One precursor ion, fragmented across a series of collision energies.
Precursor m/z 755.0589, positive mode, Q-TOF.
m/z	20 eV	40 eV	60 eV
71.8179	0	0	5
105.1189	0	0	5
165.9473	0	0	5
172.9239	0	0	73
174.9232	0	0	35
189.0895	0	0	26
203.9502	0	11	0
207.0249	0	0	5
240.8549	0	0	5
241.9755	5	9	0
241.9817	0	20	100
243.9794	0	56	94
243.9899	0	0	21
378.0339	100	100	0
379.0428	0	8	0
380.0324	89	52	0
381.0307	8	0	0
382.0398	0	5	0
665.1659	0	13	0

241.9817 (C9H9BrNO2+) becomes the base peak at high energy, while 378.0339 (C17H17BrNO4+) holds that role at low energy.
- Ion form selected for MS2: [2M+H]+
- Formula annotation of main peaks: 378.0339 C17H17BrNO4+, 241.9817 C9H9BrNO2+, 189.0895 C12H13O2+, 172.9239 C5H2BrO2+
- What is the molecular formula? C17H16BrNO4
- Which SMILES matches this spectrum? O=C(c1occc1Br)N1CCCC1c1cccc2c1OCCO2
